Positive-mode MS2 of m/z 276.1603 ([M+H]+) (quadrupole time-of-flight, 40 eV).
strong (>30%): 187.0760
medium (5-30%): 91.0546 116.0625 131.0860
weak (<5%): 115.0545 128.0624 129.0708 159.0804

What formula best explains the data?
C16H21NO3
Which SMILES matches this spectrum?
C(NC(=O)c1oc2c(C)ccc(C)c2c1C)C(O)CC
